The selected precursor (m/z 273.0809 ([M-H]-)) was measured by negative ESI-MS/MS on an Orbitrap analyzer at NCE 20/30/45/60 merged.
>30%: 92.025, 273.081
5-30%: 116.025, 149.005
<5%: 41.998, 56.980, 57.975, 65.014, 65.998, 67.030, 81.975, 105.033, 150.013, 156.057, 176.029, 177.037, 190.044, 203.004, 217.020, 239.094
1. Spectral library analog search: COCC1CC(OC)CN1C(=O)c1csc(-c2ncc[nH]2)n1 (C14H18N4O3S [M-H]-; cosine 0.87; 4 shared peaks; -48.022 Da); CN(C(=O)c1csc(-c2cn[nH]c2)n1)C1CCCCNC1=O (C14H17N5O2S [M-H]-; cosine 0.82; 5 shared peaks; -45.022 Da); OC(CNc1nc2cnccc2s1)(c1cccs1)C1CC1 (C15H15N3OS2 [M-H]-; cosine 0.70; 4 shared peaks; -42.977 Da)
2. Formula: C13H14N4OS
3. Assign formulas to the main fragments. 150.013 C6H4N3S-, 149.005 C6H3N3S-
4. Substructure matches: amide; imidazole; thiazole
5. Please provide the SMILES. C=CCN(C(=O)c1csc(-c2cnc[nH]2)n1)C1CC1
